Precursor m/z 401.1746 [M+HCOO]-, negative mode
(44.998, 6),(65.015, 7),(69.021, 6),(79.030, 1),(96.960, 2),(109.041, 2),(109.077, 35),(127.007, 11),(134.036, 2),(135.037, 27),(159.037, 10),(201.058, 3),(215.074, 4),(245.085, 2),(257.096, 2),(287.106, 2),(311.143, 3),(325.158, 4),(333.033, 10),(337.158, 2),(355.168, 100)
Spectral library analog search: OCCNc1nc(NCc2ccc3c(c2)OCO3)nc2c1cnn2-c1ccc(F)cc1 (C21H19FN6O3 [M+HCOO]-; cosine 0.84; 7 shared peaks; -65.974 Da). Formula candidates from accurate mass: C18H21FN6O (+0.9 ppm), C15H30F2N2OS2 (-1.0 ppm), C11H29N6O3PS (+1.3 ppm); 30 CHNOPSFCl formulas within 5 ppm. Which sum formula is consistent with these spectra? C18H21FN6O. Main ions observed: 355.168 C18H20FN6O-, 325.158 C17H18FN6-, 311.143 C16H16FN6-, 215.074 C11H8FN4-. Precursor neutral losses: CH2O2 (formic acid from the adduct) to 355.168. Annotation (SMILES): OCCNc1nc(NC2CCCC2)nc2c1cnn2-c1ccc(F)cc1. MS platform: Orbitrap ID-X. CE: NCE 15/20/60 merged.
